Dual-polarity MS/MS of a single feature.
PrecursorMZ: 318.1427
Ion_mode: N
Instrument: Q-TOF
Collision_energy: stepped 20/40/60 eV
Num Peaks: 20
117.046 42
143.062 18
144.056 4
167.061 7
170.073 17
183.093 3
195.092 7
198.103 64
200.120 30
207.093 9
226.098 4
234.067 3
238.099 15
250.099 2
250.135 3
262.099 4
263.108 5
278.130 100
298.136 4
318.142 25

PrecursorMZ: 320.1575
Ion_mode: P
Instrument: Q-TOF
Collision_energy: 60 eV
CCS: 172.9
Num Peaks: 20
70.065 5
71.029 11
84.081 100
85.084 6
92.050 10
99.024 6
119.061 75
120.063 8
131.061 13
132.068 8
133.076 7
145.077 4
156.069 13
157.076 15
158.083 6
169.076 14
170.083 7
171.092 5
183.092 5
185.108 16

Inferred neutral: 319.1500 from 318.1427 as [M-H]-, 319.1502 from 320.1575 as [M+H]+
formula: C17H19F2N3O
fragments: from the [M+H]+ precursor, 169.076 C11H9N2+, 157.076 C10H9N2+, 119.061 C7H7N2+, 84.081 C5H10N+, 71.029 C4H4F+
smiles: CC1C(C(=O)N2CCCCC2c2nc3ccccc3[nH]2)C1(F)F
name: rac-2-{1-[(1R,3S)-2,2-difluoro-3-methylcyclopropanecarbonyl]piperidin-2-yl}-1H-1,3-benzodiazole
